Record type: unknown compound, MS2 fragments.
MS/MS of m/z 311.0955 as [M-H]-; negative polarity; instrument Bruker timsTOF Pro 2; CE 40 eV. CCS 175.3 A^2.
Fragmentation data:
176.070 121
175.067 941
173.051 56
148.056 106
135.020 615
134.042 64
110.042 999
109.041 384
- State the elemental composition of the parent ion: C16H12FN4O2-
- Exercise: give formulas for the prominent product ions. 175.067 C10H8FN2-; 173.051 C10H6FN2-; 135.020 C6H3N2O2-; 109.041 C5H5N2O-
- Deduce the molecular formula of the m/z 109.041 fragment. C5H5N2O-
- Mass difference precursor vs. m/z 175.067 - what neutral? C6H4N2O2
- Which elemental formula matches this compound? C16H13FN4O2
- Total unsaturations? 12
- SMILES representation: Cc1c(C(=O)Nc2cccnc2O)cnn1-c1ccc(F)cc1
